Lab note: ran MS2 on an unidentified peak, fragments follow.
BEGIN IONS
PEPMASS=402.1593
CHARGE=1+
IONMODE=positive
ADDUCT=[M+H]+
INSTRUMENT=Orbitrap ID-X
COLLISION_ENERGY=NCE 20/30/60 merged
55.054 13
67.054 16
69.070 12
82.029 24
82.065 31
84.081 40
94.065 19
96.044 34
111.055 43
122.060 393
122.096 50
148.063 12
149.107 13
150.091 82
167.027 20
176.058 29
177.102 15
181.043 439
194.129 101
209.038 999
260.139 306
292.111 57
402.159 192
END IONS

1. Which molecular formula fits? C19H23N5O3S
2. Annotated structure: Cc1ccc(OCC2CCN(C(=O)CC3CSc4ncc(C)c(=O)n43)C2)nn1
